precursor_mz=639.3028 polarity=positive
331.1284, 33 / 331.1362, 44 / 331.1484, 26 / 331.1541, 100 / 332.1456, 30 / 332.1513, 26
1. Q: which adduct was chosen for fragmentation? [2M+Na]+
2. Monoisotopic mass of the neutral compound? 308.1558
3. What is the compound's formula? C16H24N2O2S
4. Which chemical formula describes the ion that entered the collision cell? C32H48N4NaO4S2+
5. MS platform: Bruker timsTOF Pro 2
6. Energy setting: 40 eV
7. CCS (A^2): 262.7
